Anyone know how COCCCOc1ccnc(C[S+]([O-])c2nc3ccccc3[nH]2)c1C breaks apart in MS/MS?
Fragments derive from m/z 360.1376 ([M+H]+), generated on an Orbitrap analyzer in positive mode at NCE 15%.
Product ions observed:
119.0601 20 C7H7N2+
195.1250 342 C11H17NO2+
210.1122 29
242.0842 999 C11H16NO3S+
360.1372 23 C18H22N3O3S+
